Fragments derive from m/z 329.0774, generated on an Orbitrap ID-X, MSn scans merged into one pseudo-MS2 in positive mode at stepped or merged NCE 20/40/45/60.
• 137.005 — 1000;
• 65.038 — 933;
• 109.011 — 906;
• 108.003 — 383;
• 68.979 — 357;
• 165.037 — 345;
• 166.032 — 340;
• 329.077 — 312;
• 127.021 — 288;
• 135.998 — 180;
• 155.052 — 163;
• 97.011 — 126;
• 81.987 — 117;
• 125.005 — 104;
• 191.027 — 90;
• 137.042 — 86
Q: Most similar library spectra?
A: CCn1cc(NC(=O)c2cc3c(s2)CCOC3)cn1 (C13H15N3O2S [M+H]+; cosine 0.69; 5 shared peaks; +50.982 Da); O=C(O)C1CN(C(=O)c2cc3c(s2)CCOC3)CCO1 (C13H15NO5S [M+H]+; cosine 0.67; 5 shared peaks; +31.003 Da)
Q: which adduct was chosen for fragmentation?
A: [M+H]+
Q: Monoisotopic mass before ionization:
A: 328.0704
Q: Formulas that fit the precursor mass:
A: C12H9ClN10 (+0.3 ppm), C9H17F5N2OS2 (-0.4 ppm), C22H10F2O (+0.5 ppm), C17H16N2OS2 (-0.9 ppm), C13H19ClF2O3S (-3.1 ppm); 45 CHNOPSFCl formulas within 5 ppm
Q: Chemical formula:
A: C17H16N2OS2
Q: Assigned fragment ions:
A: 137.005 C7H5OS+, 109.011 C6H5S+, 108.003 C6H4S+
Q: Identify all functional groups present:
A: amide, thioether, benzene ring, thiazole
Q: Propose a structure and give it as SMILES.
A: CCSc1cccc(C(=O)Nc2ccc3nc(C)sc3c2)c1
